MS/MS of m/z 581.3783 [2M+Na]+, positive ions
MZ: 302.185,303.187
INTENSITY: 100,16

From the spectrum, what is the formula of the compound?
C15H25N3O2
Which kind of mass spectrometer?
Bruker timsTOF Pro 2
Which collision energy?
40 eV
CCS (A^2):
247.4
